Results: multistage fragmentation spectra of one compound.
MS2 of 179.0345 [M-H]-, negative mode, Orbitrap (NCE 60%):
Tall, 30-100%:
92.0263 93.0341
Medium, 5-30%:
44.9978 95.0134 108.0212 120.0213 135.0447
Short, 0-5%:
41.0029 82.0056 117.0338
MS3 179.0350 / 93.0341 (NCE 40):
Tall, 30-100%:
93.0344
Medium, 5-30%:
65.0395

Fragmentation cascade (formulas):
C9H7O4-, minus C3H2O3 gives C6H5O-
{"formula": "C9H8O4", "name": "5-Acetylsalicylic acid", "smiles": "CC(=O)c1ccc(O)c(C(=O)O)c1"}
